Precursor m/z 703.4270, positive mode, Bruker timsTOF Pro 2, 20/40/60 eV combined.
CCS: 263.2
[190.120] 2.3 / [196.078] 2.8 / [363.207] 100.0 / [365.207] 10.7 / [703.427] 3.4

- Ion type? [2M+Na]+
- Anyone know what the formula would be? C18H32N2O2S
- What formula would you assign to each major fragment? 363.207 C18H32N2NaO2S+
- So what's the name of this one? 1-(2,3-dimethylpyrrolidin-1-yl)-2-{[2-(2,3-dimethylpyrrolidin-1-yl)-2-oxoethyl]sulfanyl}-2-methylpropan-1-one
- Proposed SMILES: C1(C)CCN(C(=O)C(C)(C)SCC(=O)N2CCC(C)C2C)C1C
